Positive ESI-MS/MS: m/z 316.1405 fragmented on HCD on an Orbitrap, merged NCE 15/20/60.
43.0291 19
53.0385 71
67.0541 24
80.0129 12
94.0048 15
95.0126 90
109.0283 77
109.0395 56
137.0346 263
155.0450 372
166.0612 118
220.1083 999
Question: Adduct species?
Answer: [M+H]+
Question: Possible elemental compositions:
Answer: C15H17N5O3 (+0.3 ppm), C12H21ClF3N3O (+2.2 ppm), C9H23Cl2N7O (-2.8 ppm), C14H21NO7 (+4.5 ppm); 19 CHNOPSFCl formulas within 5 ppm
Question: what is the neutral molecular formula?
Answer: C15H17N5O3
Question: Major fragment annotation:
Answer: 220.1083 C11H14N3O2+; 166.0612 C7H8N3O2+; 137.0346 C6H5N2O2+
Question: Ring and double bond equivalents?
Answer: 10
Question: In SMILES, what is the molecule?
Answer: Cn1nc(C(=O)N2CCCC(Oc3cccnn3)C2)ccc1=O
